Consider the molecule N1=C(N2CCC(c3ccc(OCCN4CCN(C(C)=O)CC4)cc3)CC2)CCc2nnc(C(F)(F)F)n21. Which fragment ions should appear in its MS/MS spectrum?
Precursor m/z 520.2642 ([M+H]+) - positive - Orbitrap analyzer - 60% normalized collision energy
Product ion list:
mz[56.0492]=18 = C3H6N+
mz[70.0648]=20 = C4H8N+
mz[84.0804]=13 = C5H10N+
mz[99.0914]=17 = C5H11N2+
mz[112.0754]=46 = C6H10NO+
mz[113.1071]=100 = C6H13N2+
mz[141.1021]=16 = C7H13N2O+
mz[155.1178]=38 = C8H15N2O+
